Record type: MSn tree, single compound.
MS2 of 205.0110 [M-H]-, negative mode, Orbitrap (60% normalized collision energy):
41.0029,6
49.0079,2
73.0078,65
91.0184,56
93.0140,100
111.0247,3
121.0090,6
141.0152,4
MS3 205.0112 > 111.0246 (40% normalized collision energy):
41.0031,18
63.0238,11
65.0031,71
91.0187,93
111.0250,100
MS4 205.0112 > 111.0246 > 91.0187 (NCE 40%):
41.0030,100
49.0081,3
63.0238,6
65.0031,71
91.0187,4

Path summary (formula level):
C8H4F3O3- -(C2F2O2)-> C6H4FO- -(FH)-> C6H3O-
- Deduce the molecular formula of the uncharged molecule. C8H5F3O3
- Which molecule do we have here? 4-(difluoromethoxy)-3-fluorobenzoic acid
- Annotated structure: O=C(O)c1ccc(OC(F)F)c(F)c1
